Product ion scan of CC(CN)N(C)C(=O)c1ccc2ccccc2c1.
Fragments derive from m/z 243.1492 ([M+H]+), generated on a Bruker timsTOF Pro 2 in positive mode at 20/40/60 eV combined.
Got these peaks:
+++ [>30%]: 127.055 [C10H7+] 155.050 [C11H7O+] 212.107 [C14H14NO+]
++ [5-30%]: 226.123 [C15H16NO+]
+ [<5%]: 77.039 [C6H5+]
